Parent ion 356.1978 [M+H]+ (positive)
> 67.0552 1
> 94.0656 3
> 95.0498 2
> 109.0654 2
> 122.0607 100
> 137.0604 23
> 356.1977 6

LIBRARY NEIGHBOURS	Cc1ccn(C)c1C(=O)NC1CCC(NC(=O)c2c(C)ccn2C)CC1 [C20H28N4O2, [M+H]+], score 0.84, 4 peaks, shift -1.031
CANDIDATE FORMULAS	C20H25N3O3 (+2.6 ppm), C17H29ClF3NO (+4.4 ppm), C15H23F2N7O (-7.6 ppm), C13H30N3O6P (+9.3 ppm); 42 CHNOPSFCl formulas within 10 ppm
FORMULA	C20H25N3O3
SMILES	Cc1oc(C)c(C(=O)N2CC3CC2CN3C(=O)c2cc(C)n(C)c2)c1C
INSTRUMENT	Bruker timsTOF Pro 2
COLLISION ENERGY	stepped 20/40/60 eV
CCS	190.2
